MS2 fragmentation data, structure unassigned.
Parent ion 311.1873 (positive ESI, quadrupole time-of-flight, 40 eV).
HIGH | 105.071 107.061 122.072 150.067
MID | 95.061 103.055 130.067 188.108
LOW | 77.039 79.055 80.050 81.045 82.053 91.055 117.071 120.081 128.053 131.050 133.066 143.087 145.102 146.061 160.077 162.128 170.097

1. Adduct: [M+H]+
2. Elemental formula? C18H22N4O
3. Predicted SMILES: C=CCN(CCc1ccccc1)C(=O)NCc1ccnc(C)n1
